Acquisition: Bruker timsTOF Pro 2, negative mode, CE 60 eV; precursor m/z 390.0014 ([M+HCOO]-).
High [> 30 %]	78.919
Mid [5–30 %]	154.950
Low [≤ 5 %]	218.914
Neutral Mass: 345.0034
Formula: C13H16BrNO3S
Precursor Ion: C14H17BrNO5S-
Name: 3-(3-bromobenzenesulfonyl)-N-(2-methylprop-2-en-1-yl)propanamide
Smiles: Brc1cccc(S(=O)(=O)CCC(=O)NCC(=C)C)c1
